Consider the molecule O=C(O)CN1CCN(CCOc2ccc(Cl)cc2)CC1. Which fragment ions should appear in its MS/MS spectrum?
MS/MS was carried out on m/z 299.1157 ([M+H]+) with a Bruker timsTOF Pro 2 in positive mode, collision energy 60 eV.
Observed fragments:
Tall (> 30 %)	97.077 [C5H9N2+], 99.092 [C5H11N2+], 91.055 [C7H7+]
Medium (5–30 %)	102.055 [C4H8NO2+], 111.000 [C6H4Cl+], 74.060 [C3H8NO+], 83.061 [C4H7N2+], 70.066 [C4H8N+], 111.092 [C6H11N2+], 120.058, 112.100 [C6H12N2+], 75.023 [C6H3+]
CCS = 171.8
